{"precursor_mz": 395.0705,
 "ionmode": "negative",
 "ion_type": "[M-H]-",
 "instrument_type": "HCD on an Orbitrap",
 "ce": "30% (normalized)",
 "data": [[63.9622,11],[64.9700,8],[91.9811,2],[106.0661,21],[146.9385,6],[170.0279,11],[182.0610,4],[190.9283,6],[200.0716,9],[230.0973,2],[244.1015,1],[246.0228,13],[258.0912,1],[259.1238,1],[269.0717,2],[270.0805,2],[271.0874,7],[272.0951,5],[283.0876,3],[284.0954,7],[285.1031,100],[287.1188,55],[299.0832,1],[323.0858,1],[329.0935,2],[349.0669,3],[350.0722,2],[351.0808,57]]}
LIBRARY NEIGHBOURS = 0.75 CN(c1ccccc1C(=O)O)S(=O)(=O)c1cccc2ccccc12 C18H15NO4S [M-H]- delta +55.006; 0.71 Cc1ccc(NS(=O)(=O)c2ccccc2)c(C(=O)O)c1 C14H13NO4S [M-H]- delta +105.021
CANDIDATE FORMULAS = C12H12N8O8 (-0.1 ppm), C20H16N2O5S (-0.5 ppm), C14H19Cl2FN4O4 (+2.6 ppm), C11H15F3N8OS2 (+3.9 ppm), C13H27ClFO4PS2 (+4.2 ppm); 113 CHNOPSFCl formulas within 5 ppm
FORMULA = C20H16N2O5S
FRAGMENTS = 351.0808 C19H15N2O3S-, 246.0228 C12H8NO3S-, 182.0610 C12H8NO-, 170.0279 C7H8NO2S-, 106.0661 C7H8N-, 64.9700 HO2S-, 63.9622 O2S-
NEUTRAL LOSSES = CO2 (carbon dioxide) to 351.0808
GROUPS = carboxylic acid; lactam; aniline nitrogen; sulfonamide; benzene ring
SMILES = CN1C(=O)c2cccc3c(S(=O)(=O)N(C)c4ccccc4C(=O)O)ccc1c23
